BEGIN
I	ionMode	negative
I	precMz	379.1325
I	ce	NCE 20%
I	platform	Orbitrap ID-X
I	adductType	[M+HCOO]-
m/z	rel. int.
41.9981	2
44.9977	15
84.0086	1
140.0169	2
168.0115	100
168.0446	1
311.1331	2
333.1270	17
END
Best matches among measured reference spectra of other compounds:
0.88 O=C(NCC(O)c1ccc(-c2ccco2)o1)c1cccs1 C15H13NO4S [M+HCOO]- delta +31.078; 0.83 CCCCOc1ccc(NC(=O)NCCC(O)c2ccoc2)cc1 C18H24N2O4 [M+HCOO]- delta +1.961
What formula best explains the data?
C17H22N2O3S
Structure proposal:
N(CC(O)c1cccs1)C(=O)Nc1ccc(OCCCC)cc1
